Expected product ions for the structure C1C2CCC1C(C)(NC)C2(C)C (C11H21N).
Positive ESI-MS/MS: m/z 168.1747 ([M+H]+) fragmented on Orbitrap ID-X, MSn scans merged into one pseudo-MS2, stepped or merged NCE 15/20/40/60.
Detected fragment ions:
55.0541 (Intensität 11)
67.0540 (Intensität 16)
79.0539 (Intensität 28)
81.0696 (Intensität 96)
95.0853 (Intensität 34)
137.1322 (Intensität 100)
168.1746 (Intensität 20)
